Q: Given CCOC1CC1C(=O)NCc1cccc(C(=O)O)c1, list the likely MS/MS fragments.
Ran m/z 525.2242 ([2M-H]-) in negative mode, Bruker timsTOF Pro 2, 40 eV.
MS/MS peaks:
262.108:100[C14H16NO4-] 162.092:19[C10H12NO-] 190.086:17[C11H12NO2-] 218.119:14[C13H16NO2-] 188.071:5[C11H10NO2-]
CCS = 224.3
